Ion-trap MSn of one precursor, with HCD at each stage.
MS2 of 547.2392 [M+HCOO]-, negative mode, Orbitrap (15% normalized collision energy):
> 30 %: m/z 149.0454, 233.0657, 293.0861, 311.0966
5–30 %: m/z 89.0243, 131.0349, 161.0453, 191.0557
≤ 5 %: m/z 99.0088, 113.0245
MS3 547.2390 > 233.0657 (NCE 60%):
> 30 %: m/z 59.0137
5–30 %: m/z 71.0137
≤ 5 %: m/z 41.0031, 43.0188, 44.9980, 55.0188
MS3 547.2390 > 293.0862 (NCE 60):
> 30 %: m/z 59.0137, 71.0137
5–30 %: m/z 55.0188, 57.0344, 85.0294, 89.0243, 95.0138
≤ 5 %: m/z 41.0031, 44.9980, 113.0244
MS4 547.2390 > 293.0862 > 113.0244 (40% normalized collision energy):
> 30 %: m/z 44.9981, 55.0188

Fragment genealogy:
C25H39O13- -(C16H26O6)-> C9H13O7-
C25H39O13- -(C14H22O4)-> C11H17O9- -(C6H12O6)-> C5H5O3-
formula: C24H38O11
np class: Terpenoids; Apocarotenoids; Megastigmanes
smiles: CC1=CC(=O)CC(C)(C)C1C=CC(C)OC1OC(CO)C(O)C(O)C1OC1OCC(O)(CO)C1O
name: Salvionoside B
reported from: Trifolium alexandrinum
